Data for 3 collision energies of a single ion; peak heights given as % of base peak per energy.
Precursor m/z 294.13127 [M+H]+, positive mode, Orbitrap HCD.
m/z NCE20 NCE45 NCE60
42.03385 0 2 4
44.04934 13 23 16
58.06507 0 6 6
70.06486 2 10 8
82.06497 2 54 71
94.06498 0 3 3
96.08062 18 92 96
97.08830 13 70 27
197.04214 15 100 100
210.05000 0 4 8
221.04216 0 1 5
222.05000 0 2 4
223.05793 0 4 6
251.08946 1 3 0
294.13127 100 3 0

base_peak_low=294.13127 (C19H20NS+); base_peak_high=197.04214 (C13H9S+)
- Fragment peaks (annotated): 197.04214 C13H9S+, 97.08830 C6H11N+, 96.08062 C6H10N+, 82.06497 C5H8N+, 44.04934 C2H6N+
- What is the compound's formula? C19H19NS
- Compound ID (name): pimethixene
- Structure, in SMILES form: CN1CCC(=C2c3ccccc3Sc3ccccc32)CC1
